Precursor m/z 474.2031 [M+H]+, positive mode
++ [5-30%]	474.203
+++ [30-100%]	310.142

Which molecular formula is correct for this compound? C20H27N9O3S. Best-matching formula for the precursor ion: C20H28N9O3S+. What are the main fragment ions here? 310.142 C15H16N7O+. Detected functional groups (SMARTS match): tertiary amine, sulfonamide, piperazine, morpholine, imidazole, pyrimidine. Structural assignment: CS(=O)(=O)N1CCN(Cc2cn3cc(-c4cnc(N)nc4)nc(N4CCOCC4)c3n2)CC1. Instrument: Orbitrap ID-X. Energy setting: NCE 20.
